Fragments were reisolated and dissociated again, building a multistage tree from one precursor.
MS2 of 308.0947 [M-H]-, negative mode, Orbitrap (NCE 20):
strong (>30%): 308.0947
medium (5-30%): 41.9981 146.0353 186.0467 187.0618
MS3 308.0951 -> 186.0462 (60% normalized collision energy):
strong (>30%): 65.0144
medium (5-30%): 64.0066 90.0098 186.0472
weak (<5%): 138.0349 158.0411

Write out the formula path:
C16H11FN5O- -(C6H6N2O)-> C10H5FN3-
Chemical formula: C16H12FN5O. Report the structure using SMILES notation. O=C(NN=Cc1cn[nH]c1-c1ccc(F)cc1)c1ccncc1. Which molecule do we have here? N'-{[3-(4-fluorophenyl)-1H-pyrazol-4-yl]methylene}isonicotinohydrazide.
